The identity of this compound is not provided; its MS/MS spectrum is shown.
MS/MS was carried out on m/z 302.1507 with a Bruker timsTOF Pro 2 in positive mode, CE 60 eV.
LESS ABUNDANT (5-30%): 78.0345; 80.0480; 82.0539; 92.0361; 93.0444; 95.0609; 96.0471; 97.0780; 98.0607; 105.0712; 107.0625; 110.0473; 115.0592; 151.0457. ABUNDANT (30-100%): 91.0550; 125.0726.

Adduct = [M+H]+
Formula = C16H19N3O3
Smiles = Cn1cccc(NC(=O)NC(CO)Cc2ccccc2)c1=O
